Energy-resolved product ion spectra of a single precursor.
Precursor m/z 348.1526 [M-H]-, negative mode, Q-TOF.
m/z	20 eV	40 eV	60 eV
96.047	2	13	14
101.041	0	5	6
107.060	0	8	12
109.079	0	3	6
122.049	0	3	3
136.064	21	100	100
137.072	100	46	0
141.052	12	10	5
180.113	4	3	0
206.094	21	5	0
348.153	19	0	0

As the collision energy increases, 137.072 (C7H9N2O-) gives way to 136.064 (C7H8N2O-) as the dominant ion.
Q: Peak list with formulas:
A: 206.094 C10H12N3O2-, 141.052 C8H7F2-, 137.072 C7H9N2O-, 136.064 C7H8N2O-, 107.060 C6H7N2-
Q: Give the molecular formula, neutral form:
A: C18H21F2N3O2
Q: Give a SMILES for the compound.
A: c1cc(CC(=O)N2CCOCC2c2c(C)n[nH]c2C)cc(C(F)F)c1
Q: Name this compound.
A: 2-[3-(difluoromethyl)phenyl]-1-[3-(3,5-dimethyl-1H-pyrazol-4-yl)morpholin-4-yl]ethan-1-one
